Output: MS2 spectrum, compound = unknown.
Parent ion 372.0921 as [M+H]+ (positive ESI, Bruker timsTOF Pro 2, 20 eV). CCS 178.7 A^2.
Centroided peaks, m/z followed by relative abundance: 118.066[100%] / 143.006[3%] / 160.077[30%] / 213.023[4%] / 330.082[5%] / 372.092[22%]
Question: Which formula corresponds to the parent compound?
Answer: C19H15ClFN3O2
Question: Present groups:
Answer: amide; benzene ring; aryl fluoride; aryl chloride
Question: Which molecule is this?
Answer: 1-[(2S)-2-{3-[(2-chloro-4-fluorophenyl)methyl]-1,2,4-oxadiazol-5-yl}-2,3-dihydro-1H-indol-1-yl]ethan-1-one
Question: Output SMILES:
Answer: CC(=O)N1c2ccccc2CC1c1nc(Cc2ccc(F)cc2Cl)no1
